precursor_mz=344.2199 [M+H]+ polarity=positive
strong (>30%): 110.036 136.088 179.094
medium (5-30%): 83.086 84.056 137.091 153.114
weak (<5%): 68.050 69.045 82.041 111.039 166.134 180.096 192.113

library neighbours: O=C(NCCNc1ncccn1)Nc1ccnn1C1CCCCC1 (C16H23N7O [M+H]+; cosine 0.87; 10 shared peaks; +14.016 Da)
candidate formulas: C17H25N7O (+1.6 ppm), C13H30FN3O6 (+2.2 ppm), C16H29F4NO2 (-2.4 ppm); 24 CHNOPSFCl formulas within 10 ppm
formula: C17H25N7O
fragments: 179.094 C8H11N4O+; 136.088 C7H10N3+; 110.036 C4H4N3O+
smiles: Cc1nc2n(n1)CCCC2NC(=O)Nc1ccnn1C1CCCCC1
instrument: Bruker timsTOF Pro 2
collision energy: 40 eV
ccs: 186.0
